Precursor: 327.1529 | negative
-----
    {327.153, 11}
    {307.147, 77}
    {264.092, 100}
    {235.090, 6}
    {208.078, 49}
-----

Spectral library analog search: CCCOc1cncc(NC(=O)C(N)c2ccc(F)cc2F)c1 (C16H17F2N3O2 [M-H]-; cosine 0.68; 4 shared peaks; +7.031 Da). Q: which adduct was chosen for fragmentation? [M-H]-. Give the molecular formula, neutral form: C16H22F2N2O3. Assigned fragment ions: 307.147 C16H20FN2O3-; 264.092 C13H13FN2O3-; 208.078 C11H11FNO2-. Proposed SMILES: CC(C)CNC(=O)c1cc(F)c(NC(=O)COC(C)C)c(F)c1. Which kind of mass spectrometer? Bruker timsTOF Pro 2. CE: 20 eV. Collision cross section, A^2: 187.5.
